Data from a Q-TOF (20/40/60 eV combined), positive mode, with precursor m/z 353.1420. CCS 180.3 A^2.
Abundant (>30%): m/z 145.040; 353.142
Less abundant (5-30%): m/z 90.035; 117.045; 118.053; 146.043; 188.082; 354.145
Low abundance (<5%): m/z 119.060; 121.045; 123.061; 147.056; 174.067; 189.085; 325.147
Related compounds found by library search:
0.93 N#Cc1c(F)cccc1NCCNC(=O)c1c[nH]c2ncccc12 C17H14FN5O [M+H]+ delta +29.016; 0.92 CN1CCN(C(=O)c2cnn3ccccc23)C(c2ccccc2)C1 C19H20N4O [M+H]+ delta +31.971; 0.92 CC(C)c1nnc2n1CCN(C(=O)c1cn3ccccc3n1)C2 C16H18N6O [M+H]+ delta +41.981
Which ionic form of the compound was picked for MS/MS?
[M+H]+
Anyone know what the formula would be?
C19H17FN4O2
Which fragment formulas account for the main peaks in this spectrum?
118.053 C7H6N2+; 117.045 C7H5N2+
Which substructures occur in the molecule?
amide; lactam; benzene ring; pyridine; piperazine; imidazole; aryl fluoride
Translate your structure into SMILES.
Cc1cc(F)ccc1C1C(=O)NCCN1C(=O)c1ccn2ccnc2c1
